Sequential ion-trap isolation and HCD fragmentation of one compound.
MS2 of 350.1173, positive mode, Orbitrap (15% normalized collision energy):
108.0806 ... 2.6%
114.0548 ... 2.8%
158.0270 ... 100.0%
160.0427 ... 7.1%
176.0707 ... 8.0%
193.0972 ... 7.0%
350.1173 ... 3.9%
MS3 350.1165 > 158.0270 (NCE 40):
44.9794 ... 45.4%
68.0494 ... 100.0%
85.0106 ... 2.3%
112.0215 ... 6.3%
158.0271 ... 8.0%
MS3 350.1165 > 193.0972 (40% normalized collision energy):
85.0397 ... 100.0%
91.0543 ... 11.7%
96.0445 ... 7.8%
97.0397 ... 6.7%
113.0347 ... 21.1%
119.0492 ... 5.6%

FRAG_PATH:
C16H20N3O4S+ -(C10H12N2O2)-> C6H8NO2S+
C16H20N3O4S+ -(C6H7NO2S)-> C10H13N2O2+
- Which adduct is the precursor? [M+H]+
- What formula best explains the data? C16H19N3O4S
- Structure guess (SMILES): CC1=C(C(=O)O)N2C(=O)C(NC(=O)C(N)C3=CCC=CC3)C2SC1
- Library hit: cephradine
